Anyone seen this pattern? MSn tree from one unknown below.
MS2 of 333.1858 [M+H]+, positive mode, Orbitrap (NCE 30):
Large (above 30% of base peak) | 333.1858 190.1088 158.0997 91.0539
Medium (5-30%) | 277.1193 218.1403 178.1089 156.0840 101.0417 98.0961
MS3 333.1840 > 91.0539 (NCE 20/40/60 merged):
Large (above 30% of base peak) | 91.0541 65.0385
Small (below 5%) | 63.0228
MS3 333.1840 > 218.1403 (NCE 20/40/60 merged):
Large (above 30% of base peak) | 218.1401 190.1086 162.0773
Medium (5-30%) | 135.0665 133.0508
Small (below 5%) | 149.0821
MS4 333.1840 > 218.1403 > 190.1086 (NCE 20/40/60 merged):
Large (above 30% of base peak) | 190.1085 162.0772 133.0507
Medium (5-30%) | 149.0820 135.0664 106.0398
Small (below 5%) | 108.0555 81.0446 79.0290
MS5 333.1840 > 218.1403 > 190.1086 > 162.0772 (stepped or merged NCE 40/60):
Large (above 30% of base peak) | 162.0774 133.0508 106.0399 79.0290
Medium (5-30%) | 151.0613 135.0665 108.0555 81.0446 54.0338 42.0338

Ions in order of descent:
C16H25N6S+ -(C9H18N6S)-> C7H7+
C16H25N6S+ -(C5H9NS)-> C11H16N5+ -(C2H4)-> C9H12N5+ -(C2H4)-> C7H8N5+
formula	C16H24N6S
smiles	c12ncn(C)c1ncnc2N1CCCN(C2CCSCC2)CC1
